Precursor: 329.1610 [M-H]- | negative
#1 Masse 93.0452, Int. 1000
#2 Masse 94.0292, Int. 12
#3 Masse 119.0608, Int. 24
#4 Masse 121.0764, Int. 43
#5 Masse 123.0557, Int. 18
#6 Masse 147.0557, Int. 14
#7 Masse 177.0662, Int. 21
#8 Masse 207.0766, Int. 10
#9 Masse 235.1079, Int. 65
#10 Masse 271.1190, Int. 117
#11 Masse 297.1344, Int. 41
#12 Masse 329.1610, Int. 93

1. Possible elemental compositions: C15H24F2N4S (-2.1 ppm), C17H25ClF2N2 (+2.6 ppm), C17H22N4O3 (-2.8 ppm), C10H22N10OS (-4.8 ppm); 21 CHNOPSFCl formulas within 5 ppm
2. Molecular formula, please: C17H22N4O3
3. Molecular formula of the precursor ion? C17H21N4O3-
4. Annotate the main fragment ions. 271.1190 C14H15N4O2-, 235.1079 C12H15N2O3-, 93.0452 C5H5N2-
5. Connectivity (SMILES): n1ccc(CNC(=O)C2CCc3nc[nH]c3C2)cc1OCCOC
6. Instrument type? Orbitrap ID-X
7. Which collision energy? NCE 45%
